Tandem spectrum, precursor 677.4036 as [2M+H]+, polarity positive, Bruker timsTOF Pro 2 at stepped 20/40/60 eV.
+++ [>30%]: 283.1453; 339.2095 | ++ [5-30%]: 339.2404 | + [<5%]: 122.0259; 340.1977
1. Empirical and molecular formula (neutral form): C21H26N2O2
2. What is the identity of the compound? 5-(2-methyl-3-phenylpyrrolidine-1-carbonyl)-2-(2-methylpropoxy)pyridine
3. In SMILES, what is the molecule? CC(C)COc1ccc(C(=O)N2CCC(c3ccccc3)C2C)cn1
